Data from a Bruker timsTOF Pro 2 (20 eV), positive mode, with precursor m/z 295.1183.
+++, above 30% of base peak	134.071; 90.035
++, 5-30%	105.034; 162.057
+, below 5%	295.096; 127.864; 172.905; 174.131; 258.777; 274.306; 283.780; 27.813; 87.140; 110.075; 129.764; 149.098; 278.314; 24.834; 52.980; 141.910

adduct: [M+H]+
formula: C16H14N4O2
smiles: O=C(CNC(=O)c1ccccc1)Nc1cccc2[nH]ncc12
